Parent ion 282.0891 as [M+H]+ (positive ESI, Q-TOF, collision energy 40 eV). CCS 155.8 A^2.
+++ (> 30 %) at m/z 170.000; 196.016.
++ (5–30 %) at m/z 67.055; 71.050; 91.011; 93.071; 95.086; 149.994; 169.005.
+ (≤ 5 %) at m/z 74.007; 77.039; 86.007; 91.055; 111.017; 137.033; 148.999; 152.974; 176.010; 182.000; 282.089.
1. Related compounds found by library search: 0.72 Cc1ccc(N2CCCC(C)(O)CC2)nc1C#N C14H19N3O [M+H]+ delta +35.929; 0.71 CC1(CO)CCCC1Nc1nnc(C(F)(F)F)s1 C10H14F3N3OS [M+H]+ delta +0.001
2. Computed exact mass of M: 281.0810
3. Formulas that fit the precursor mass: C13H16NO4P (+0.5 ppm), C7H15F4N3O2S (-1.0 ppm), C10H14F3N3OS (+3.0 ppm), C9H16ClF4NO2 (+4.5 ppm); 32 CHNOPSFCl formulas within 10 ppm
4. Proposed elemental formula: C10H14F3N3OS
5. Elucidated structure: CC(CC1CCCO1)Nc1nnc(C(F)(F)F)s1
